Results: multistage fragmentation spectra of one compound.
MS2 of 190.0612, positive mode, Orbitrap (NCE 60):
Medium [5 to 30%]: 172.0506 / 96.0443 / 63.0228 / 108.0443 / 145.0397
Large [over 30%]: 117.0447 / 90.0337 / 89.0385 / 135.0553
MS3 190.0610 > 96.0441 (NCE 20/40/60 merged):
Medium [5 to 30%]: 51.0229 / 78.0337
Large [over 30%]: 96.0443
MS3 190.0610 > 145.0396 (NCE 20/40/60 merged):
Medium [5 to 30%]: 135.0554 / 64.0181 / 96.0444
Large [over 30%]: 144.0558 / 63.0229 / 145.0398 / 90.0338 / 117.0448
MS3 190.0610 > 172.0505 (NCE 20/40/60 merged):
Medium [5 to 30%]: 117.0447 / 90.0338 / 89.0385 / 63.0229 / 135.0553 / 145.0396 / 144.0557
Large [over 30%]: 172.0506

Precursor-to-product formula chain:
C9H8N3O2+ -(C4H2N2O)-> C5H6NO+
C9H8N3O2+ -(CH3NO)-> C8H5N2O+
C9H8N3O2+ -(H2O)-> C9H6N3O+
adduct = [M+H]+
formula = C9H7N3O2
smiles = O=C(O)c1cccnc1-n1cccn1
